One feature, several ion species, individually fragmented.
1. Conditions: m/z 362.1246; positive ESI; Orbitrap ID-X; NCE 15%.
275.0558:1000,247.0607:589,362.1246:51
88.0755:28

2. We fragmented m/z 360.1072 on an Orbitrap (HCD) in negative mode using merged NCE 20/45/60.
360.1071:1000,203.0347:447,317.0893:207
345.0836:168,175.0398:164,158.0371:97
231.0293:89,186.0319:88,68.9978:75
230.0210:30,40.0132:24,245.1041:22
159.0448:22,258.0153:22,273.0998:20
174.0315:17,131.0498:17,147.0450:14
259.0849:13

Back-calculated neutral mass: 361.1173 from 362.1246 as [M+H]+; 361.1145 from 360.1072 as [M-H]-.
Provide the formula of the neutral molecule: C18H19NO7. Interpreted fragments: from the [M+H]+ precursor, 275.0558 C14H11O6+; 247.0607 C13H11O5+. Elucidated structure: COc1cc2c(C)c(CC(=O)N3CCOCC3)c(=O)oc2c(C=O)c1O.
